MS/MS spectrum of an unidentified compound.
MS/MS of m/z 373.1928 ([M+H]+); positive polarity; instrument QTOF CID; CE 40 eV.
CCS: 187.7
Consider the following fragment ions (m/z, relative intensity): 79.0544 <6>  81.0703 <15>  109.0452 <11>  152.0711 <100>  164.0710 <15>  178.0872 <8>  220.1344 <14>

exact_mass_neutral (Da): 372.1849. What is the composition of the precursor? C21H26FN2O3+. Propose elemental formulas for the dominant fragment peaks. 164.0710 C9H10NO2+, 152.0711 C8H10NO2+, 109.0452 C7H6F+, 81.0703 C6H9+, 79.0544 C6H7+. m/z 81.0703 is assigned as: C6H9+. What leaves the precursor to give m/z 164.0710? C12H16FNO. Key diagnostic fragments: 109.0452 = fluorobenzyl. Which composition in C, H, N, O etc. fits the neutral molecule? C21H25FN2O3. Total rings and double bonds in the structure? 10. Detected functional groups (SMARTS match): amide, imide, benzene ring, aryl fluoride. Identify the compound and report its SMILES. CC(C)CC(C(=O)NCc1ccccc1F)N1C(=O)C2CC=CCC2C1=O.
